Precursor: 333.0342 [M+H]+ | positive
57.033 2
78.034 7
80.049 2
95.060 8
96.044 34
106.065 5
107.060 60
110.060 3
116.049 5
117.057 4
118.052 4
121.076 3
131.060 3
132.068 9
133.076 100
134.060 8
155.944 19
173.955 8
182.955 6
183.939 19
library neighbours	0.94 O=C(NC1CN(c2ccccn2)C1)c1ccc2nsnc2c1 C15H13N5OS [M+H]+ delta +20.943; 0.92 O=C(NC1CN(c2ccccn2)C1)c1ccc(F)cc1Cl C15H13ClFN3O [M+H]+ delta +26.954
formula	C14H13BrN4O
fragments	183.939 C6H3BrNO+, 155.944 C5H3BrN+, 133.076 C8H9N2+, 132.068 C8H8N2+, 107.060 C6H7N2+
smiles	O=C(NC1CN(c2ccccn2)C1)c1cncc(Br)c1
instrument	Orbitrap ID-X
collision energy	NCE 60%
